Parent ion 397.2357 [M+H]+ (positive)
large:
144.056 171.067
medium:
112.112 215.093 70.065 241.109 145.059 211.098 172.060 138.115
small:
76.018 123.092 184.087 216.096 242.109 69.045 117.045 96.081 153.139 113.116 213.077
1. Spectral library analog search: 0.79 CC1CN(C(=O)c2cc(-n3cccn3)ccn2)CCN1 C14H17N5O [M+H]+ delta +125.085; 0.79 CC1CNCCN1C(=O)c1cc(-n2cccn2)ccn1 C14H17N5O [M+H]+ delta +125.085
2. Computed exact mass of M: 396.2274
3. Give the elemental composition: C21H28N6O2
4. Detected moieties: amide, lactam, tertiary amine, pyridine, piperazine, pyrazole
5. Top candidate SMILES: CC(C)N1CCCC(N2CCN(C(=O)c3cc(-n4cccn4)ccn3)CC2)C1=O
6. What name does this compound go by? 1-(propan-2-yl)-3-{4-[4-(1H-pyrazol-1-yl)pyridine-2-carbonyl]piperazin-1-yl}piperidin-2-one
7. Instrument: Bruker timsTOF Pro 2
8. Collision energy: 60 eV
9. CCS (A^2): 201.4
